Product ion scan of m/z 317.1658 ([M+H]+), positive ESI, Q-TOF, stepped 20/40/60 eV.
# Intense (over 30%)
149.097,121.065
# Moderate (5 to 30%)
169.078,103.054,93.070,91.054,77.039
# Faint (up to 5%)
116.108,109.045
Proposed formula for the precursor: C18H22FN2O2+. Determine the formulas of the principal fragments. 149.097 C10H13O+, 103.054 C8H7+, 77.039 C6H5+. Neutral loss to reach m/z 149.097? C8H9FN2O. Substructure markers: 109.045 = fluorobenzyl, 91.054 = benzyl/tropylium, 77.039 = phenyl. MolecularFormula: C18H21FN2O2. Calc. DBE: 9. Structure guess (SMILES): CCOc1ccc(C(C)NC(=O)NCc2ccccc2F)cc1.
